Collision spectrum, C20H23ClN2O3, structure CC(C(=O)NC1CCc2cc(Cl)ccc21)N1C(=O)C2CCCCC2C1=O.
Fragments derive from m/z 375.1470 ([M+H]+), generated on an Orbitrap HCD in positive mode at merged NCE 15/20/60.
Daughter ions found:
70.028 0.108
109.101 0.058
115.054 0.221
116.062 0.312
151.031 1.000
180.102 0.374
208.097 0.301
225.124 0.516
